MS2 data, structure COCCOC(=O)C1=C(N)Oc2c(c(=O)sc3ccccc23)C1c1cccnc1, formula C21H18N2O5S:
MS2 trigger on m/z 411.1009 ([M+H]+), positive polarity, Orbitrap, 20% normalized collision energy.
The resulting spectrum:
335.0488 1.00 "C18H11N2O3S+"
411.1017 0.47 "C21H19N2O5S+"
291.0650 0.39
79.0212 0.29
191.9964 0.10
268.0431 0.05 "C15H10NO2S+"
